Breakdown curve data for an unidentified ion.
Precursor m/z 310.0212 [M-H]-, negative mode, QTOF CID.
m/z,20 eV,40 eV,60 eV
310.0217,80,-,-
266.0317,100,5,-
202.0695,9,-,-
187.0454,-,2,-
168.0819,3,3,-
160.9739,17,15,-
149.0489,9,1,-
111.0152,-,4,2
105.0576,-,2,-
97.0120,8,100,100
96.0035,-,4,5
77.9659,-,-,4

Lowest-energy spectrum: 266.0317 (C12H12NO2S2-) on top. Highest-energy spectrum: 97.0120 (C5H5S-) on top.
- List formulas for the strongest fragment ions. 266.0317 C12H12NO2S2-, 160.9739 C5H5O2S2-, 97.0120 C5H5S-
- From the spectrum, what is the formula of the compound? C13H13NO4S2
- 2D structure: Cc1ccc(S(=O)(=O)Nc2c(C)cccc2C(=O)O)s1
